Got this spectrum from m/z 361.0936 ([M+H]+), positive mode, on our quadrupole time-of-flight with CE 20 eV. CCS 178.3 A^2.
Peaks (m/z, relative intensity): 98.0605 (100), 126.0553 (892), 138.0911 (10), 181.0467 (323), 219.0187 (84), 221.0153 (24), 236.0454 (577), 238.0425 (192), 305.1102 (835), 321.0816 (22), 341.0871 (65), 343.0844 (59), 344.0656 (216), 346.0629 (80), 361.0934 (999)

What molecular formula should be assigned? C16H16ClF3N2O2. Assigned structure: O=C1CC(C(=O)NC2(c3cc(C(F)(F)F)ccc3Cl)CC2)CCN1.
